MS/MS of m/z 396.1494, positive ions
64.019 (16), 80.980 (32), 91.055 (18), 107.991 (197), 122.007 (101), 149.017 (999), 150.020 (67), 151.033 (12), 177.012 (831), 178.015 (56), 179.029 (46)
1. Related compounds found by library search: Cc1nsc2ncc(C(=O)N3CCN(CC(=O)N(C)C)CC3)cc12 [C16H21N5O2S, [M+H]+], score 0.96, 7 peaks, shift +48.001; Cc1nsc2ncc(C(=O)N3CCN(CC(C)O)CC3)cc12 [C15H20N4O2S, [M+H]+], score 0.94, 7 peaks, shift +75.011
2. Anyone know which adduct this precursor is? [M+H]+
3. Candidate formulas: C20H21N5O2S (+1.3 ppm), C13H23F5N3O3P (+6.1 ppm), C17H25N5O2S2 (-7.2 ppm), C12H19F6N5O3 (+7.4 ppm); 128 CHNOPSFCl formulas within 10 ppm
4. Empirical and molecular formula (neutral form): C20H21N5O2S
5. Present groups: amide; urea; benzene ring; pyridine; piperazine
6. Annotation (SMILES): Cc1cccc(NC(=O)N2CCN(C(=O)c3cnc4snc(C)c4c3)CC2)c1
7. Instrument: Bruker timsTOF Pro 2
8. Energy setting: 60 eV
9. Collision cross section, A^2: 191.2
